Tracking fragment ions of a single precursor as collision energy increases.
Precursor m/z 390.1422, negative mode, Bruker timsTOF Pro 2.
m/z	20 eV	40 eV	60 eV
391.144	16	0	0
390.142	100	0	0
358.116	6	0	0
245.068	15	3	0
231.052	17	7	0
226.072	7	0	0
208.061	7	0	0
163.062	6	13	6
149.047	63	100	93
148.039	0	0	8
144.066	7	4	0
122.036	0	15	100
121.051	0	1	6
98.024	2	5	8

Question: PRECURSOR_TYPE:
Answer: [M-H]-
Question: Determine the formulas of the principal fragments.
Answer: 245.068 C11H9N4O3-; 231.052 C10H7N4O3-; 163.062 C7H7N4O-; 149.047 C6H5N4O-
Question: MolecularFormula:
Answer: C17H21N5O6
Question: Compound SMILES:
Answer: COC(=O)C1CC(O)CN(C(=O)CCC(=O)Nc2ccc3[nH]c(=O)[nH]c3n2)C1
